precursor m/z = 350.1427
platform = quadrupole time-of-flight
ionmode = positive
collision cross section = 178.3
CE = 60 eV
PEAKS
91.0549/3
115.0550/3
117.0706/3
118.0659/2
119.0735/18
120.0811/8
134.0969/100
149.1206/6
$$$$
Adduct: [M+H]+. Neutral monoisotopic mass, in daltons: 349.1348. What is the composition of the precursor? C18H24NO4S+. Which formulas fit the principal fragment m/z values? 149.1206 C10H15N+; 134.0969 C9H12N+; 120.0811 C8H10N+; 119.0735 C8H9N+; 117.0706 C9H9+. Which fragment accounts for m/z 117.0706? C9H9+. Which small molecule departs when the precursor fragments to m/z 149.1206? C8H9O4S. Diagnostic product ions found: 91.0549 = benzyl/tropylium. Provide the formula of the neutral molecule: C18H23NO4S. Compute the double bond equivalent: 8. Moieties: methoxy, aniline nitrogen, sulfonamide, benzene ring. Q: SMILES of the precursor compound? CCc1cccc(CC)c1NS(=O)(=O)c1cc(OC)ccc1OC.
